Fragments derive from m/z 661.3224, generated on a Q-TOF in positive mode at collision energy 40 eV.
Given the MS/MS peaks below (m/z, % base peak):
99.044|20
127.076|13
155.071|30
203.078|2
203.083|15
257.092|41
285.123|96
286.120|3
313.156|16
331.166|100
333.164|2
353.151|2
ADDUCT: [2M+H]+
NEUTRAL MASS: 330.1580
FORMULA: C18H22N2O4
PRECURSOR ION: C36H45N4O8+
FRAGMENTS: 331.166 C18H23N2O4+, 285.123 C16H17N2O3+, 257.092 C14H13N2O3+, 155.071 C8H11O3+, 99.044 C5H7O2+
NAME: ethyl 1-{[3-(2-oxopyrrolidin-1-yl)phenyl]carbamoyl}cyclobutane-1-carboxylate
SMILES: CCOC(=O)C1(C(=O)Nc2cccc(N3CCCC3=O)c2)CCC1
